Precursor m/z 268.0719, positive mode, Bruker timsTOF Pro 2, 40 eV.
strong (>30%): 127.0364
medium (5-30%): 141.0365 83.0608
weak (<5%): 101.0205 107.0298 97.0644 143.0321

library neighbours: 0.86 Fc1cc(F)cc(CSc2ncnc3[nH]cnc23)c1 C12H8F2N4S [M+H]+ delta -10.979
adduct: [M+H]+
candidate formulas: C12H11F2N3S (+1.7 ppm), C8H15Cl2N5O (-2.8 ppm), C11H13ClF3NO (+3.2 ppm), C11H16ClF2NS (-5.2 ppm); 28 CHNOPSFCl formulas within 10 ppm
formula: C12H11F2N3S
smiles: Cc1cc(N)nc(SCc2cccc(F)c2F)n1
